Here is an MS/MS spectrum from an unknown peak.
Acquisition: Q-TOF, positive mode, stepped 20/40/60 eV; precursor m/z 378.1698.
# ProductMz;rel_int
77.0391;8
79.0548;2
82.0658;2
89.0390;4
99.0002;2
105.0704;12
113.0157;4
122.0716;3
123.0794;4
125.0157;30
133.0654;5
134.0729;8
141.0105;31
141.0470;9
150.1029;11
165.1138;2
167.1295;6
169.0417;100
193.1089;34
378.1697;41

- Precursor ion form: [M+H]+
- Which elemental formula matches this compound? C18H24ClN5O2
- Proposed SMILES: CCOc1cc(Cl)ccc1CNC(=O)N1CCC(c2nncn2C)CC1
